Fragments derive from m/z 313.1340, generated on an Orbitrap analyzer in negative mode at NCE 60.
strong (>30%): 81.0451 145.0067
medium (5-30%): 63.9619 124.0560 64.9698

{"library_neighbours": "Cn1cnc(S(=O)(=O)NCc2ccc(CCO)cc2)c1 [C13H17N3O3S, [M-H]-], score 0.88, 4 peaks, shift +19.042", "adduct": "[M-H]-", "formula": "C13H22N4O3S", "precursor_ion": "C13H21N4O3S-", "fragments": "81.0451 C4H5N2-; 64.9698 HO2S-; 63.9619 O2S-", "smiles": "O=S(=O)(NCC1(N2CCOCC2)CCC1)c1cnn(C)c1"}
